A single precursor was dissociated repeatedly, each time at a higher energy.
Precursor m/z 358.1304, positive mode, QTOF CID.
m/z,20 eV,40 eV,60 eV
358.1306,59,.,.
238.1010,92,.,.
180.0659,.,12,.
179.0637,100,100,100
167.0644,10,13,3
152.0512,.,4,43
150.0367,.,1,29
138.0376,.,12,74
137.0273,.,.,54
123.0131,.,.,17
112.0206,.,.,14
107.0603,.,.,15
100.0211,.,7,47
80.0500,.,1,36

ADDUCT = [M+Na]+
FORMULA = C15H21N5O2S
SMILES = CCc1nc(CN2CCC(NC(C)=O)(c3nc(C)cs3)C2)no1
NAME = N-{1-[(5-ethyl-1,2,4-oxadiazol-3-yl)methyl]-3-(4-methyl-1,3-thiazol-2-yl)pyrrolidin-3-yl}acetamide
